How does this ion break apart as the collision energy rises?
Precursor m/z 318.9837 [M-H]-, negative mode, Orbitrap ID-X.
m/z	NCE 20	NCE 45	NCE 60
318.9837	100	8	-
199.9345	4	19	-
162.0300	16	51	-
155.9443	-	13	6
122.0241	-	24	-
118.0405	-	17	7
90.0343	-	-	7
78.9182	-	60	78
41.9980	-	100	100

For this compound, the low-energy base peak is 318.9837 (C12H8BrN4O2-) and the high-energy base peak is 41.9980 (CNO-).
Fragments	162.0300 C7H4N3O2-; 155.9443 C5H3BrN-; 118.0405 C6H4N3-; 78.9182 Br-; 41.9980 CNO-
Formula	C12H9BrN4O2
Smiles	N(NC(=O)c1cncc(Br)c1)C(=O)c1cccnc1
Name	5-bromo-N'-(3-pyridinylcarbonyl)nicotinohydrazide
